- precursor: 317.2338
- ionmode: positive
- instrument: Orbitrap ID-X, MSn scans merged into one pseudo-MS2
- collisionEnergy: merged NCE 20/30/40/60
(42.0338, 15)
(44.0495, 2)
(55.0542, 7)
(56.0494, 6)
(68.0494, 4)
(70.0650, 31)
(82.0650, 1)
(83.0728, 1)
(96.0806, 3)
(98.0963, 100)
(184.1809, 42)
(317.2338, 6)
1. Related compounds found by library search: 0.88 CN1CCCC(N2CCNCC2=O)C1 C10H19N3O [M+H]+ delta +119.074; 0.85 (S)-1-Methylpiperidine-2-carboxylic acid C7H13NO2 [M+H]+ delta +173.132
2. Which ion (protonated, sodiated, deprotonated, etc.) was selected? [M+H]+
3. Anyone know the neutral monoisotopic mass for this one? 316.2263
4. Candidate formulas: C18H28N4O (+0.7 ppm), C8H26F2N10O (+1.9 ppm), C17H32O5 (+4.9 ppm); 7 CHNOPSFCl formulas within 5 ppm
5. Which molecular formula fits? C18H28N4O
6. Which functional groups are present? tertiary amine; urea; benzene ring; piperidine; piperazine
7. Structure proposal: CN1CCCC(N2CCN(C(=O)NCc3ccccc3)CC2)C1
